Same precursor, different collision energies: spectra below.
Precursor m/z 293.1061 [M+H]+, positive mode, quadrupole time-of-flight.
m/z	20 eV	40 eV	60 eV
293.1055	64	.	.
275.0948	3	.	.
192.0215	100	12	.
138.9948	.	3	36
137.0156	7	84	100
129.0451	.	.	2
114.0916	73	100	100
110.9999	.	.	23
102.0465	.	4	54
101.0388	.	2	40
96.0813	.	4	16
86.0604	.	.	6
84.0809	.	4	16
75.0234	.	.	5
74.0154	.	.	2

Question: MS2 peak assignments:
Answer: 192.0215 C10H7ClNO+, 114.0916 C6H12NO+, 110.9999 C6H4Cl+, 96.0813 C6H10N+, 84.0809 C5H10N+
Question: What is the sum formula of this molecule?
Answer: C15H17ClN2O2
Question: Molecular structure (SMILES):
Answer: OC1CCCN(Cc2ncc(-c3ccc(Cl)cc3)o2)C1
